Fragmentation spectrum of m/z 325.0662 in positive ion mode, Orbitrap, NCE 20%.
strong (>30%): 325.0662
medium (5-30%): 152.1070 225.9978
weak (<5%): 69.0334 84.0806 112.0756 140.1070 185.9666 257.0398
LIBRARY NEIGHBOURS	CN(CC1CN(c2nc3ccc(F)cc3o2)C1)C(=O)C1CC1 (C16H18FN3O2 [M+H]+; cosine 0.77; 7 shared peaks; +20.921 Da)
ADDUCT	[M+H]+
FORMULA	C13H17BrN4O
FRAGMENTS	225.9978 C8H9BrN3+; 152.1070 C9H14NO+; 84.0806 C5H10N+
SMILES	CN(CC1CN(c2ncc(Br)cn2)C1)C(=O)C1CC1
